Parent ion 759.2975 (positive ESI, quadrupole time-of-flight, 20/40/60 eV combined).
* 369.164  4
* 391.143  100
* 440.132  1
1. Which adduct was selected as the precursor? [2M+Na]+
2. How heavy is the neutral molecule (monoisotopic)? 368.1536
3. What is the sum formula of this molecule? C21H21FN2O3
4. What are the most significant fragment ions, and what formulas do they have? 391.143 C21H21FN2NaO3+
5. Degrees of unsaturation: 12
